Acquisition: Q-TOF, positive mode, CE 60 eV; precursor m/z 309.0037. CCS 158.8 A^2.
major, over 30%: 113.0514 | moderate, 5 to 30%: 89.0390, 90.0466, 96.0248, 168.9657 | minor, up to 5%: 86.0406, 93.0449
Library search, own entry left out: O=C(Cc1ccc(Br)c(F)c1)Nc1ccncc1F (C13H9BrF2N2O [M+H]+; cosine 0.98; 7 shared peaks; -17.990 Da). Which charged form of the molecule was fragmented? [M+H]+. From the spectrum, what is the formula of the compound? C13H10BrFN2O. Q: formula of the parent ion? C13H11BrFN2O+. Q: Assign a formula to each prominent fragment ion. 113.0514 C5H6FN2+, 96.0248 C5H3FN+, 90.0466 C7H6+. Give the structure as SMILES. c1cccc(CC(=O)Nc2ccncc2F)c1Br.
